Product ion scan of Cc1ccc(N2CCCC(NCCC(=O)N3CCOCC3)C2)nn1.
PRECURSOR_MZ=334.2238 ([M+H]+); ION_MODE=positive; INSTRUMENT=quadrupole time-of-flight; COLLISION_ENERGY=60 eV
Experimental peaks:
peak(93.045, 0.14) = C5H5N2+
peak(95.060, 0.14) = C5H7N2+
peak(107.060, 0.12) = C6H7N2+
peak(121.076, 0.09) = C7H9N2+
peak(122.071, 0.64) = C6H8N3+
peak(134.072, 0.41) = C7H8N3+
peak(148.087, 0.83) = C8H10N3+
peak(176.119, 1.00) = C10H14N3+
